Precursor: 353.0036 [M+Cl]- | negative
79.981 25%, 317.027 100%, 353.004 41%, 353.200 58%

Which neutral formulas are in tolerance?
C14H17Cl2O2P (-0.4 ppm), C10HF3N10 (+1.3 ppm), C13H9F3O6 (-2.9 ppm), C11H12ClFN4O2S (-3.6 ppm), C19H7FO4 (+4.3 ppm); 45 CHNOPSFCl formulas within 5 ppm
Top-ranked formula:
C11H12ClFN4O2S
Key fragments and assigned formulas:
317.027 C11H11ClFN4O2S-; 79.981 H2NO2S-
Structure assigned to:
2-{1-[(3-chloro-4-fluorophenyl)methyl]-1H-1,2,3-triazol-4-yl}ethane-1-sulfonamide
Resolved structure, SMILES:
NS(=O)(=O)CCc1cn(Cc2ccc(F)c(Cl)c2)nn1
Which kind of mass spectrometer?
Orbitrap ID-X
Energy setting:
NCE 15
